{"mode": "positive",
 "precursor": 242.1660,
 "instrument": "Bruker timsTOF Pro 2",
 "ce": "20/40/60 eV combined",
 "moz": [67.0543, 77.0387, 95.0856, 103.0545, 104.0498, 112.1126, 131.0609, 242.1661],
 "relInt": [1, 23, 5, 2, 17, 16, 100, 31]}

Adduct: [M+H]+
Diagnostic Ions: 77.0387 = phenyl
Formula: C15H19N3
Rdbe: 8
Smiles: c1ccc2c(CN3CCCC3C3CC3)n[nH]c2c1
Name: 3-[(2-cyclopropylpyrrolidin-1-yl)methyl]-1H-indazole
